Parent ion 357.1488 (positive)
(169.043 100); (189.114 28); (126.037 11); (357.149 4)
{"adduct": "[M+H]+", "formula": "C17H20N6OS", "fragments": "189.114 C10H13N4+; 169.043 C7H9N2OS+; 126.037 C6H8NS+", "smiles": "C(=O)(NC(C)c1nc(C)cs1)N1CCN(c2ccc(C#N)cn2)CC1", "name": "4-(5-cyanopyridin-2-yl)-N-[1-(4-methyl-1,3-thiazol-2-yl)ethyl]piperazine-1-carboxamide", "instrument": "Orbitrap ID-X", "collision_energy": "NCE 15%"}
